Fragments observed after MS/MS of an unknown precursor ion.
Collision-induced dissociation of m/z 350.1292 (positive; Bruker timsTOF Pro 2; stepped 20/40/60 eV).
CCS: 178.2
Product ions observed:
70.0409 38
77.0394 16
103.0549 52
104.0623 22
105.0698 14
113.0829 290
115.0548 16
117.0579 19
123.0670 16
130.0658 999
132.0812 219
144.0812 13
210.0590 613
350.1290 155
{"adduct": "[M+H]+", "formula": "C15H19N5O3S", "smiles": "CN(Cc1nnc[nH]1)C(=O)C1Cc2ccccc2CN1S(C)(=O)=O", "name": "2-methanesulfonyl-N-methyl-N-[(4H-1,2,4-triazol-3-yl)methyl]-1,2,3,4-tetrahydroisoquinoline-3-carboxamide"}
